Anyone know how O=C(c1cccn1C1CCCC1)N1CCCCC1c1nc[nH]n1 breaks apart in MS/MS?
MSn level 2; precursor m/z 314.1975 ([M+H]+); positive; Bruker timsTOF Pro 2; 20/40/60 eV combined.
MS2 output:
94.030, 42 C5H4NO+ | 136.088, 2 C7H10N3+ | 162.092, 100 C10H12NO+ | 179.094, 13 C8H11N4O+ | 314.199, 7 C17H24N5O+
Collision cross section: 174.1
